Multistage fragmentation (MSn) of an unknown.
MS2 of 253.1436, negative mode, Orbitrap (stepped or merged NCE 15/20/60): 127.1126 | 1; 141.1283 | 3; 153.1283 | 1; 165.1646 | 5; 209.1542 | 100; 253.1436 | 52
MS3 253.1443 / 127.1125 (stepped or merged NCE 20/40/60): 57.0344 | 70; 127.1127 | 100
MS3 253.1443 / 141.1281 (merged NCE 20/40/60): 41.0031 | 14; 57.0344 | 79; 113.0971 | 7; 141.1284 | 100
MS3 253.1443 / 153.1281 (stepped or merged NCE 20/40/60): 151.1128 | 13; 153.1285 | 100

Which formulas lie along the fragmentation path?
C14H21O4-, minus C6H6O3 gives C8H15O-
C14H21O4-, minus C5H4O3 gives C9H17O-
C14H21O4-, minus C4H4O3 gives C10H17O-
Which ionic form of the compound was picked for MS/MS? [M-H]-
Formula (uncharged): C14H22O4
Enter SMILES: C=C1C(=O)OC(CCCCCCCC)C1C(=O)O
